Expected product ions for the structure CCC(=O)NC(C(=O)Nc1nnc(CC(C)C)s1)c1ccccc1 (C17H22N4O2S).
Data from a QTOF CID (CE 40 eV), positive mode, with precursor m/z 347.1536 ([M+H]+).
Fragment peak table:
158.0756:1.00 <C6H12N3S+>, 106.0654:0.87 <C7H8N+>, 75.0013:0.11, 246.1061:0.10 <C13H16N3S+>, 116.0533:0.09, 141.0491:0.07 <C6H9N2S+>, 317.1048:0.06 <C15H17N4O2S+>, 79.0545:0.04 <C6H7+>, 163.0513:0.04, 162.0925:0.03 <C10H12NO+>, 136.0638:0.03
CCS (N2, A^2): 188.6
